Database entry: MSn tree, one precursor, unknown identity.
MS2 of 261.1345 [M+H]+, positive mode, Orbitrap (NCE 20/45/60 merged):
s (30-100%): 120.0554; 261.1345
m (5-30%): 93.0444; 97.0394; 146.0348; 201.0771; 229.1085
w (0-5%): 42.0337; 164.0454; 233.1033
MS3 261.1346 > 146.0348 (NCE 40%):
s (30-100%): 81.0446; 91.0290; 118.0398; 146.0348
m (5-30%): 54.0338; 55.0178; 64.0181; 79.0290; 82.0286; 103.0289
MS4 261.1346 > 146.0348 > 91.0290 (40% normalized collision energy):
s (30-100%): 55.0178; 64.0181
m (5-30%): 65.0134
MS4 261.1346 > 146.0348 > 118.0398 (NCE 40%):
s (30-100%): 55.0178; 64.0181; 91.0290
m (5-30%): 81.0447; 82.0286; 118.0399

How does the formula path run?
C13H17N4O2+ -(C6H13NO)-> C7H4N3O+ -(C2HNO)-> C5H3N2+
C13H17N4O2+ -(C6H13NO)-> C7H4N3O+ -(CO)-> C6H4N3+
Question: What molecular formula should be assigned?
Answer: C13H16N4O2
Question: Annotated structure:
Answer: O(C)C1(CNC(=O)c2cnc3cccnn23)CCC1
